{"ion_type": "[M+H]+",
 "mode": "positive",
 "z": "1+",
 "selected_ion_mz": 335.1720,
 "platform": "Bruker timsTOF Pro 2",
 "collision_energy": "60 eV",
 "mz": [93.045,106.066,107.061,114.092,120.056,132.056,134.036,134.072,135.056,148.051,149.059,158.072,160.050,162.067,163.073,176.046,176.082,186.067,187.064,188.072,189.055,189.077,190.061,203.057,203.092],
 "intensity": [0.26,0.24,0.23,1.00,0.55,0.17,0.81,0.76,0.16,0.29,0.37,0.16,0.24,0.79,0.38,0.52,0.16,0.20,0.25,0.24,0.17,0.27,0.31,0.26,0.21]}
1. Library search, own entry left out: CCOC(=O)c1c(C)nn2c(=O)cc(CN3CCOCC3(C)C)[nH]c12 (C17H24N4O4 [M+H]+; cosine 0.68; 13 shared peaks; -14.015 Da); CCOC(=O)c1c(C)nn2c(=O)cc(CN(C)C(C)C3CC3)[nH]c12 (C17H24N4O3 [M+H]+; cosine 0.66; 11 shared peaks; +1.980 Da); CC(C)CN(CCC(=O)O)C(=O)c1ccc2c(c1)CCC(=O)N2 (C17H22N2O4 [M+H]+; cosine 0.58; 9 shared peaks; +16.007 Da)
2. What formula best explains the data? C16H22N4O4
3. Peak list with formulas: 190.061 C9H8N3O2+; 189.077 C9H9N4O+; 176.046 C8H6N3O2+; 162.067 C8H8N3O+; 148.051 C7H6N3O+; 134.072 C7H8N3+; 120.056 C6H6N3+; 114.092 C6H12NO+
4. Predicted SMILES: CCOC(=O)c1c(C)nn2c(=O)cc(CN3CCOCC3C)[nH]c12
